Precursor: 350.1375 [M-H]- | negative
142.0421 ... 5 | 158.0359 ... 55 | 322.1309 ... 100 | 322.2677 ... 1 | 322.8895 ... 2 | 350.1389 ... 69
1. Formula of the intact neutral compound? C17H17N7O2
2. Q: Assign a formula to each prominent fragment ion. 158.0359 C8H4N3O-; 142.0421 C8H4N3-
3. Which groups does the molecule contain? amide, benzene ring, pyridine, morpholine
4. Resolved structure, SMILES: c1cc(NC(=O)c2ccc(N3CCOCC3)nc2)cc(-n2cnnn2)c1
5. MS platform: Bruker timsTOF Pro 2
6. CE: stepped 20/40/60 eV
7. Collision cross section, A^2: 200.0
